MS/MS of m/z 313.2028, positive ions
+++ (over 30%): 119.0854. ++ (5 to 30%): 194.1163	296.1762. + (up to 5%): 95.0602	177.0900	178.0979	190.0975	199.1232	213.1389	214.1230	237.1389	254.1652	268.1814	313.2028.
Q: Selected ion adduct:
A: [M+H]+
Q: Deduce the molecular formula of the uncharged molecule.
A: C18H24N4O
Q: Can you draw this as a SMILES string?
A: CCc1cccc(CNC2CCC(=O)NC2c2cnn(C)c2)c1
Q: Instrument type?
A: Orbitrap ID-X
Q: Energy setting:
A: NCE 20
